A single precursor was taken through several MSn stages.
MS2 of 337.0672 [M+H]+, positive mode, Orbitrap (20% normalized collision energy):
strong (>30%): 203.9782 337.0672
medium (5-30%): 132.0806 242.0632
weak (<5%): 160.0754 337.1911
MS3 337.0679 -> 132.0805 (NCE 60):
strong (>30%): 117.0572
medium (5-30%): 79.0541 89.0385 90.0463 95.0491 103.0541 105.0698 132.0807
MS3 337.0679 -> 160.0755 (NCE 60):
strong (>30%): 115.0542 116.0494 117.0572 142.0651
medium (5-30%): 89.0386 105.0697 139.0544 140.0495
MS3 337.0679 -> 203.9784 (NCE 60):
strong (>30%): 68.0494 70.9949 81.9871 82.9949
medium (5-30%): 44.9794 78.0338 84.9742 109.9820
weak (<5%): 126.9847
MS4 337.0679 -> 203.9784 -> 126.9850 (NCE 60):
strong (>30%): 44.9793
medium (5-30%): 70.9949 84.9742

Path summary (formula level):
C15H17N2O3S2+ -(C6H7NO3S2)-> C9H10N+
C15H17N2O3S2+ -(C5H7NO2S2)-> C10H10NO+
C15H17N2O3S2+ -(C9H11N)-> C6H6NO3S2+
What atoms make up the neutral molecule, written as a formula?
C15H16N2O3S2
Assigned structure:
CNS(=O)(=O)c1csc(C(=O)N2CCc3cccc(C)c32)c1
